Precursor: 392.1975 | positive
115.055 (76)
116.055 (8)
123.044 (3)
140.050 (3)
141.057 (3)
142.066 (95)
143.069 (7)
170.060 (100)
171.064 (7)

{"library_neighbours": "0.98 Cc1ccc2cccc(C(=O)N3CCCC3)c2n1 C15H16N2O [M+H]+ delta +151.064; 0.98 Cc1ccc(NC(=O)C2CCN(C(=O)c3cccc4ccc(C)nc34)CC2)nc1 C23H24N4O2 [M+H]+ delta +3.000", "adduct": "[M+H]+", "neutral_mass": "391.1896", "formula": "C23H25N3O3", "precursor_ion": "C23H26N3O3+", "smiles": "C1CN(C(=O)c2cccc3ccc(C)nc23)CCC1NC(=O)c1cc(C)oc1C", "instrument": "Bruker timsTOF Pro 2", "collision_energy": "60 eV", "ccs": "194.1"}
